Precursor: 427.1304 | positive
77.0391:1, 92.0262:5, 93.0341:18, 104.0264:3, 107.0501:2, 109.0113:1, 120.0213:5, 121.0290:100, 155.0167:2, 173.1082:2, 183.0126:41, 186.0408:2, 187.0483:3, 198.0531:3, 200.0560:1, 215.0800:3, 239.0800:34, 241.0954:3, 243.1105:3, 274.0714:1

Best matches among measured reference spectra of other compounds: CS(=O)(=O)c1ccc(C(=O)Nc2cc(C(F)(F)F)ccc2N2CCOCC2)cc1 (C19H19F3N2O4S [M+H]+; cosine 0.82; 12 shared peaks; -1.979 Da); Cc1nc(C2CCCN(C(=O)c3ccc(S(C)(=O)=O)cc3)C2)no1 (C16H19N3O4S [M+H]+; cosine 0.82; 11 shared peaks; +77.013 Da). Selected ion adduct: [M+H]+. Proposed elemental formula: C20H21F3N2O3S. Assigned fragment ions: 243.1105 C12H14F3N2+, 241.0954 C12H12F3N2+, 239.0800 C12H10F3N2+, 198.0531 C10H7F3N+, 187.0483 C8H6F3N2+, 183.0126 C8H7O3S+. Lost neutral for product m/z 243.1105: C8H8O3S. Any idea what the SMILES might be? CS(=O)(=O)c1ccc(C(=O)Nc2cc(C(F)(F)F)ccc2N2CCCCC2)cc1. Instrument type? Bruker timsTOF Pro 2. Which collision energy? 60 eV. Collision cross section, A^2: 204.8.
